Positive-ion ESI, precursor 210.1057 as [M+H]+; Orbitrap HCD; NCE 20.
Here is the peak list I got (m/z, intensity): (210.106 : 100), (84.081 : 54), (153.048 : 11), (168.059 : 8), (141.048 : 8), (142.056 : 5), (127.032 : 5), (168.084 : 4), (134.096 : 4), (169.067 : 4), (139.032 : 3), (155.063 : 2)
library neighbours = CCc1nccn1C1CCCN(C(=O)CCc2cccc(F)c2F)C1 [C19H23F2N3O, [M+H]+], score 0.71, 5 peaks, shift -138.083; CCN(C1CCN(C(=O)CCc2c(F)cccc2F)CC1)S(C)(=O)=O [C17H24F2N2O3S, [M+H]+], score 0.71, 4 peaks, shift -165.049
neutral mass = 209.0987
candidate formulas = C9H17ClFNO (+0.7 ppm), C10H15N3S (-1.2 ppm), C7H13F2N3O2 (+4.0 ppm); 4 CHNOPSFCl formulas within 5 ppm
formula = C10H15N3S
fragments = 168.059 C7H10N3S+, 153.048 C7H9N2S+, 142.056 C6H10N2S+, 141.048 C6H9N2S+, 84.081 C5H10N+
name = Talipexole
smiles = C=CCN1CCc2nc(N)sc2CC1
